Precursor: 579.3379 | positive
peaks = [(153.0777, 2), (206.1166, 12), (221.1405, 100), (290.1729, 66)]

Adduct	[2M+H]+
Formula	C13H19N7O
Fragments	290.1729 C13H20N7O+, 221.1405 C11H17N4O+
Smiles	COc1c(N)ncnc1N1CCC(Cn2cnnc2)CC1
Instrument	Bruker timsTOF Pro 2
Collision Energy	stepped 20/40/60 eV
Ccs	224.9
